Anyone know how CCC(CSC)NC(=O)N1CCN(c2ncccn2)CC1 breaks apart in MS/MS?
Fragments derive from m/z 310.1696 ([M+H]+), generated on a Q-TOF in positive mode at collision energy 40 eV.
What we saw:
mz,intensity
79.0301,23
80.0506,33
95.0607,37
122.0719,999
148.0875,187
149.0832,189
165.1142,144
191.0937,77
Ion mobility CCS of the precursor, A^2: 171.6
